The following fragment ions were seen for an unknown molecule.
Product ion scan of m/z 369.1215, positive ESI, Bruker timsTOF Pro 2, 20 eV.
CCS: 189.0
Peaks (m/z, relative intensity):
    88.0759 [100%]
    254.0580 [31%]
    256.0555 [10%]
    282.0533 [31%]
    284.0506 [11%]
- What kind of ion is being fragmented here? [M+H]+
- Any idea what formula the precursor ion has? C17H22ClN2O5+
- Neutral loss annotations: C4H9NO (morpholine) to 282.0533
- Elemental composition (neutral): C17H21ClN2O5
- Index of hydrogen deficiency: 8
- Structure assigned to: 2-(8-chloro-2,3-dihydro-1,4-benzodioxin-6-yl)-N-[1-(morpholin-4-yl)-1-oxopropan-2-yl]acetamide
- What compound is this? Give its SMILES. CC(NC(=O)Cc1cc(Cl)c2c(c1)OCCO2)C(=O)N1CCOCC1
